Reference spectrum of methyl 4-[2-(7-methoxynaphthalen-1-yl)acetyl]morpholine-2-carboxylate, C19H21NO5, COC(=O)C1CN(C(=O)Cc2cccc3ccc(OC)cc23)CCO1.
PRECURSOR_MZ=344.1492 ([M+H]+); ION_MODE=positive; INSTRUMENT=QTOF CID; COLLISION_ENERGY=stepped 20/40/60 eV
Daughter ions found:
171.081|100.0
146.082|35.8
128.062|20.0
86.061|13.7
344.150|9.7
156.057|7.7
141.070|2.8
CCS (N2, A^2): 177.9
